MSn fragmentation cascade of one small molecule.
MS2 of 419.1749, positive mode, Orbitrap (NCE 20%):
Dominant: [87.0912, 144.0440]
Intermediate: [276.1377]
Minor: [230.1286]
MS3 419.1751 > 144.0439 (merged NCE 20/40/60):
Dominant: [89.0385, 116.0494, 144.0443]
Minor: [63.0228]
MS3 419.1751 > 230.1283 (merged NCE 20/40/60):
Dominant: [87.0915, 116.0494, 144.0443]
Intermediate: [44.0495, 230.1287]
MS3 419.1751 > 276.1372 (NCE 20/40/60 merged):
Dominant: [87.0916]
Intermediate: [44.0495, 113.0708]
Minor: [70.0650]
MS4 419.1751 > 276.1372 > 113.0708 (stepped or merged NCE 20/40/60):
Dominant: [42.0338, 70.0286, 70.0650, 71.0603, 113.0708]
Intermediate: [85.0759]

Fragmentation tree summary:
C20H27N4O4S+ -(C7H11NO3S)-> C13H16N3O+
C20H27N4O4S+ -(C9H5NO)-> C11H22N3O3S+ -(C6H13NO2S)-> C5H9N2O+
Fragmented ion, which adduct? [M+H]+. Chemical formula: C20H26N4O4S. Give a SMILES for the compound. COC(=O)C(CCSC)NC(=O)N1CCN(C(=O)c2c[nH]c3ccccc23)CC1.
